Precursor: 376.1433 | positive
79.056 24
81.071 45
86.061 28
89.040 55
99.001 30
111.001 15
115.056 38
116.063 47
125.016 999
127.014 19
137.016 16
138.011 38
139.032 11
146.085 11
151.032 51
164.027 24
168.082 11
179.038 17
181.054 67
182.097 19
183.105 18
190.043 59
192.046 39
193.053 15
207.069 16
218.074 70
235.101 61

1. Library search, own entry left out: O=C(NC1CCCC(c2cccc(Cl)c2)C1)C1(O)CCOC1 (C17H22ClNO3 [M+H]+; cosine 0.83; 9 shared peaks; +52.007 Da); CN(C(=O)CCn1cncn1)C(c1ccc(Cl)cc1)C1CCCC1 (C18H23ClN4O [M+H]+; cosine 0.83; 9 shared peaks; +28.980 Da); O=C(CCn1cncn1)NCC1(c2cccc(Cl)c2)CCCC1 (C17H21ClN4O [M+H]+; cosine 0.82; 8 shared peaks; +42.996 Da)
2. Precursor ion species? [M+H]+
3. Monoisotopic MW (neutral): 375.1350
4. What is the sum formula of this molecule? C19H22ClN3O3
5. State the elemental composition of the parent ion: C19H23ClN3O3+
6. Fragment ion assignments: 235.101 C13H16ClN2+; 151.032 C9H8Cl+; 125.016 C7H6Cl+; 116.063 C9H8+; 89.040 C7H5+
7. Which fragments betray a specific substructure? 125.016 = chlorobenzyl
8. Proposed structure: c1(Cl)cccc(C2(c3noc(C4CCC(C(N)=O)O4)n3)CCCCC2)c1
9. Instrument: Bruker timsTOF Pro 2
10. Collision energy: 60 eV
11. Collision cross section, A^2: 184.0
